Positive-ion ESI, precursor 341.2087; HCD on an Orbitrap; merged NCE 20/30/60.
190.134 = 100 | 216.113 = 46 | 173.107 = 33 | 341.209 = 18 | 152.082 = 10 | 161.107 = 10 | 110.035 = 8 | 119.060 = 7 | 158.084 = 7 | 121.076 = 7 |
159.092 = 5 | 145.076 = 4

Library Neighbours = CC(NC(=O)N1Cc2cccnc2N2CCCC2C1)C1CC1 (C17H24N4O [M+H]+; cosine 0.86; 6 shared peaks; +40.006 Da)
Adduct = [M+H]+
Neutral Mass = 340.2012
Formula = C18H24N6O
Fragments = 216.113 C12H14N3O+; 190.134 C11H16N3+; 173.107 C11H13N2+
Rdbe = 10
Smiles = CC(C)n1cc(NC(=O)N2Cc3ncccc3N3CCCC3C2)cn1
